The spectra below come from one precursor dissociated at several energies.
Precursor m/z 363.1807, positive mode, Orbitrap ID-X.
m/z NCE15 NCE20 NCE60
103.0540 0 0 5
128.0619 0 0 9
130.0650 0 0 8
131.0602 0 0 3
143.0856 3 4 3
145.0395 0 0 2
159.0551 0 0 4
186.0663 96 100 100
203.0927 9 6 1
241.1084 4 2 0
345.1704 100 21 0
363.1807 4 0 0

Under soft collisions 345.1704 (C21H21N4O+) leads; under hard collisions 186.0663 (C10H8N3O+) leads.
Ionization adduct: [M+H]+
Peak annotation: 345.1704 C21H21N4O+; 186.0663 C10H8N3O+
Composition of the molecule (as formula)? C21H22N4O2
Proposed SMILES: c1ccc(-c2nn(C)cc2C(=O)NCC2(C(O)c3ccccc3)CC2)cn1
